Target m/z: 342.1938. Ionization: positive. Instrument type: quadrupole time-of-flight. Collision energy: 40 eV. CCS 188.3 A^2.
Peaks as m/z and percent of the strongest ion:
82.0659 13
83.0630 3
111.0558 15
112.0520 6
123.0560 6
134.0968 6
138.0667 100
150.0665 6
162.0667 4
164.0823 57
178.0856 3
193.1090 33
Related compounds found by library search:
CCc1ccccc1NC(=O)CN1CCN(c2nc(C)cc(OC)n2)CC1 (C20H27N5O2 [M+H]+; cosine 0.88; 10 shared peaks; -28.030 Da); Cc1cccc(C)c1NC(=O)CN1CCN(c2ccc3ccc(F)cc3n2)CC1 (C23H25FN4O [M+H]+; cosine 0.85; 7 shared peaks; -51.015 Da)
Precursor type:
[M+H]+
Composition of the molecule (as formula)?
C18H23N5O2
What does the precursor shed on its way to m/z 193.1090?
C9H11NO
What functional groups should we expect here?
amide; tertiary amine; benzene ring; piperazine
Structural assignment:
Cc1cccc(C)c1NC(=O)CN1CCN(c2ncc[nH]c2=O)CC1
